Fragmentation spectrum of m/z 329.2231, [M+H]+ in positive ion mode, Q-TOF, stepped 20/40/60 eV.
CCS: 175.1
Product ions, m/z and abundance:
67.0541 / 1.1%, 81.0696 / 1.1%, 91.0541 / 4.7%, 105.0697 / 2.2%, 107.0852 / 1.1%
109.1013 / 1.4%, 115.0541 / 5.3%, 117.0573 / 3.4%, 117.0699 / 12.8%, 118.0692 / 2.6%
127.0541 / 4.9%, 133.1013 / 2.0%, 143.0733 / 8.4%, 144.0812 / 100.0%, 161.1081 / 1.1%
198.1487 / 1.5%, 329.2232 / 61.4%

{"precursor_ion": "C20H29N2O2+", "fragments": "144.0812 C10H10N+; 143.0733 C10H9N+; 127.0541 C10H7+; 117.0699 C9H9+; 117.0573 C8H7N+; 115.0541 C9H7+; 91.0541 C7H7+", "diagnostic_ions": "91.0541 = benzyl/tropylium", "formula": "C20H28N2O2", "groups": "carboxylic acid, secondary amine, benzene ring, indole", "smiles": "OC(=O)CCCC1CCCC(NCCc2ccc3[nH]ccc3c2)C1"}
